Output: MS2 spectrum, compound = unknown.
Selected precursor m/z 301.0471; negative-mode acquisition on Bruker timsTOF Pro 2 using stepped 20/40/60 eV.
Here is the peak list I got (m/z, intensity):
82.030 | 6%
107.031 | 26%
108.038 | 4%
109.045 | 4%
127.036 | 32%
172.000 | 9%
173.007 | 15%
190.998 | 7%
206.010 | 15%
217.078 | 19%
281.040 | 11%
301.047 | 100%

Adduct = [M-H]-
Formula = C12H12F2N2O3S
Smiles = Cc1cc(F)c(S(=O)(=O)NCc2ocnc2C)cc1F
